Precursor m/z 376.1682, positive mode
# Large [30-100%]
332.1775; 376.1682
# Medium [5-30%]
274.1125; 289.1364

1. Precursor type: [M+H]+
2. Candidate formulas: C15H29F3NO2PS (+0.1 ppm), C19H22F5NO (-3.3 ppm), C19H22FN3O4 (+4.0 ppm); 43 CHNOPSFCl formulas within 5 ppm
3. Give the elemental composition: C19H22FN3O4
4. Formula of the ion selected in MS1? C19H23FN3O4+
5. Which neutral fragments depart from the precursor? CO2 (carbon dioxide) to 332.1775
6. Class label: Quinolines and derivatives / Quinoline carboxylic acids
7. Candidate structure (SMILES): COc1c(N2CCNC(C)C2)c(F)cc2c(=O)c(C(=O)O)cn(C3CC3)c12
8. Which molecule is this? Gatifloxacin
9. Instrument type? Orbitrap ID-X
10. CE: NCE 20
